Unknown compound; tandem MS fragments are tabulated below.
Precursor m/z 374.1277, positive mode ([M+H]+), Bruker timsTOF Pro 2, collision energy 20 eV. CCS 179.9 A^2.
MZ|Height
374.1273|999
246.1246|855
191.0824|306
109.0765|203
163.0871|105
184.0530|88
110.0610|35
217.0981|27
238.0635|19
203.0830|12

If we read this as [M+H]+, the neutral should be 374.1277 - 1.0073 = 373.1204 Da.
Accurate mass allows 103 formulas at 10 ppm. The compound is C19H20ClN3O3 (+3.0 ppm, 11 rings plus double bonds).
Fragment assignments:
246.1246 C13H16N3O2+, loss of C6H5ClO
191.0824 C10H11N2O2+, loss of C9H10ClNO
184.0530 C9H11ClNO+, loss of C10H10N2O2
163.0871 C9H11N2O+, loss of C10H10ClNO2
109.0765 C6H9N2+, loss of C13H12ClNO3
Give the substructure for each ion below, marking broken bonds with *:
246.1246 *CCN1CC(C(=O)N(C)c2cccnc2)CC1=O
191.0824 *C(=O)CC(*)C(=O)N(C)c1cccnc1
184.0530 *CN(*)CCOc1ccccc1Cl
109.0765 *N(C)c1cccnc1
The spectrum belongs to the C19H20ClN3O3 compound CN(C(=O)C1CC(=O)N(CCOc2ccccc2Cl)C1)c1cccnc1.
